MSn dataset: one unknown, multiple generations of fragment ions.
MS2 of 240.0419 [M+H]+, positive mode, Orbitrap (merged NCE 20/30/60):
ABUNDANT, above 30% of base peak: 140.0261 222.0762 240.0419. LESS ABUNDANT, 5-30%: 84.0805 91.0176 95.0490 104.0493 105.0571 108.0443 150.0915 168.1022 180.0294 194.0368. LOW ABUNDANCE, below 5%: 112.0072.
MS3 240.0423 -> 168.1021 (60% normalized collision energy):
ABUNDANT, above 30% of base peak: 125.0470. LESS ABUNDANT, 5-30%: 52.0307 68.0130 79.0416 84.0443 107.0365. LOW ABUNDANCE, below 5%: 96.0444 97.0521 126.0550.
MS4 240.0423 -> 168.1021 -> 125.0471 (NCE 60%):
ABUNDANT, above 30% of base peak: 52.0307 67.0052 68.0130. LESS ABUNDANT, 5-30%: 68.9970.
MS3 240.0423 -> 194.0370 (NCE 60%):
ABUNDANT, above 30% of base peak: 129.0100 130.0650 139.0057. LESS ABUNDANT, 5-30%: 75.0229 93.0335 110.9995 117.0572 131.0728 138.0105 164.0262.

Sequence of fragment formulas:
C11H11ClNO3+ -(CH2O2)-> C10H9ClNO+
{"formula": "C11H10ClNO3", "smiles": "O=C1CC(C(=O)O)CN1c1cccc(Cl)c1"}
